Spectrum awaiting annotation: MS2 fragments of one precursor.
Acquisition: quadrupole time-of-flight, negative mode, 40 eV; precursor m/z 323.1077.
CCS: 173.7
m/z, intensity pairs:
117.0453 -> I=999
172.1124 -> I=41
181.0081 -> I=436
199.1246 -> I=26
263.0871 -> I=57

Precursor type [M-H]-; M(neutral) = 323.1077 + 1.0073 = 324.1150 Da.
Taking C15H20N2O4S from the 58 candidates at 10 ppm (+1.8 ppm error, RDBE 7).
Fragment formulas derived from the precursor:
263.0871 C13H15N2O2S-, loss of acetic acid (C2H4O2)
181.0081 C7H5N2O2S-, loss of C8H14O2
Fragmentation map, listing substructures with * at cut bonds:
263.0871 *C(CC(C)(C)C)NS(=O)(=O)c1ccc(C#N)cc1
181.0081 *NS(=O)(=O)c1ccc(C#N)cc1
These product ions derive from CC(C)(C)CC(CC(=O)O)NS(=O)(=O)c1ccc(C#N)cc1, molecular formula C15H20N2O4S.
